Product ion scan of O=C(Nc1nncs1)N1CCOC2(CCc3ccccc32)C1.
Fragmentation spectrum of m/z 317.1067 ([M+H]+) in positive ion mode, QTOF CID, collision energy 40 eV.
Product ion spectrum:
84.9874(26) 102.0126(193) 127.0550(85) 127.9920(382) 128.0621(192) 129.0705(999) 145.0891(197) 154.0579(25) 172.0734(26) 188.1064(105) 190.1232(100) 198.0920(60)
Collision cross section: 170.2
